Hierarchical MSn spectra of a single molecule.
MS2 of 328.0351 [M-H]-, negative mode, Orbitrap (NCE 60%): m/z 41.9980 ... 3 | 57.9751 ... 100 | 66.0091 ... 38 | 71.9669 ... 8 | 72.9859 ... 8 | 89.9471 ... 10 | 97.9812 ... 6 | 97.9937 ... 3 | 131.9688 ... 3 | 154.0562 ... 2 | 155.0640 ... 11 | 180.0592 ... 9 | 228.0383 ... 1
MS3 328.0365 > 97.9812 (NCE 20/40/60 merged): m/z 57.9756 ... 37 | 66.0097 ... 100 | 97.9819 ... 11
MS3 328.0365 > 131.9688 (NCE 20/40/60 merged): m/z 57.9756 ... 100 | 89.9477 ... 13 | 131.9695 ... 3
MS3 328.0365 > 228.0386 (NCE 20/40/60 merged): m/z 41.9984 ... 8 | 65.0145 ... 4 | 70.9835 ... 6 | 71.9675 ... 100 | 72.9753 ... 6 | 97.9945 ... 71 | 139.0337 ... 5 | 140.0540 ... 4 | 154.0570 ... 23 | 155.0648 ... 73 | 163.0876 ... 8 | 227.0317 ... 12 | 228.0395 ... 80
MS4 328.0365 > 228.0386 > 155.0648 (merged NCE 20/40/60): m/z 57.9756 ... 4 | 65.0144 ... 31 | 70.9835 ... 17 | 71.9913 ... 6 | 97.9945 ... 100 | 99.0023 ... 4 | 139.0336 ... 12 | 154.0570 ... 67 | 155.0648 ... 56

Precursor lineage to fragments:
C11H14N5OS3- -(C9H14N2OS2)-> C2N3S-
C11H14N5OS3- -(C9H12N2OS)-> C2H2N3S2-
1. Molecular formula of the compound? C11H15N5OS3
2. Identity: 2-[(5-amino-1,3,4-thiadiazol-2-yl)sulfanyl]-N-(4-tert-butyl-1,3-thiazol-2-yl)acetamide
3. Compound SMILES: CC(C)(C)c1csc(NC(=O)CSc2nnc(N)s2)n1
